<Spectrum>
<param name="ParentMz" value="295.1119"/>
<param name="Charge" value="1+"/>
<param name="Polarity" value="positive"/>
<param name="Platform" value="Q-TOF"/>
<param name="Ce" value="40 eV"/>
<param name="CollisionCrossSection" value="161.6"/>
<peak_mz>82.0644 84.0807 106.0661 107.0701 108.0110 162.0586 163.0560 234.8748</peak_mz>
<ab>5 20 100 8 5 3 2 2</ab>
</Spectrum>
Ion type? [M+H-CH3OH]+. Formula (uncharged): C15H22N2O4S. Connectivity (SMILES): COCc1ccc(NC(=O)C2CCN(S(C)(=O)=O)CC2)cc1.
